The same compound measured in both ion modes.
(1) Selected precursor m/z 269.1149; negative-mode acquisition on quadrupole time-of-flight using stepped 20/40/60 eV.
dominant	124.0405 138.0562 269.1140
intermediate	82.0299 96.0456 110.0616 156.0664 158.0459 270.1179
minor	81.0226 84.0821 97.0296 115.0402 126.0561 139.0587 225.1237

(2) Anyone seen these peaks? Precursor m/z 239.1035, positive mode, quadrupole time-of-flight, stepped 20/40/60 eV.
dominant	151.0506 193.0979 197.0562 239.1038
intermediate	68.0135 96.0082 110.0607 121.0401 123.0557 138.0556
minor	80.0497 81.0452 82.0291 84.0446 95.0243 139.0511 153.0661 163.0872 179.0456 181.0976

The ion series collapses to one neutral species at 270.1222 from 269.1149 as [M-H]-, 270.1224 from 239.1035 as [M+H-CH3OH]+.
Composition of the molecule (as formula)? C12H18N2O5
Fragmentation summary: from the [M-H]- precursor, 158.0459 C6H8NO4-, 138.0562 C7H8NO2-, 124.0405 C6H6NO2-, 96.0456 C5H6NO-, 82.0299 C4H4NO-
2D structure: COCCC(NC(=O)c1cc(C(C)C)no1)C(=O)O
